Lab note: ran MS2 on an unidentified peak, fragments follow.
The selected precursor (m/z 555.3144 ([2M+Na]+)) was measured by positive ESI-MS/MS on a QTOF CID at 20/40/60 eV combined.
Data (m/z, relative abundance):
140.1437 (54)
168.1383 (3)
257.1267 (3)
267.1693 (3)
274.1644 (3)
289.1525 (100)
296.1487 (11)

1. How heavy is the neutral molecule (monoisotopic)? 266.1630
2. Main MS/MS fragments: 289.1525 C14H22N2NaO3+; 257.1267 C13H18N2NaO2+; 140.1437 C9H18N+
3. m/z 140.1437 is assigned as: C9H18N+
4. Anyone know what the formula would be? C14H22N2O3
5. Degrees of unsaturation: 5
6. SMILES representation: COC(=O)c1cnoc1CN1CCCC1C(C)(C)C
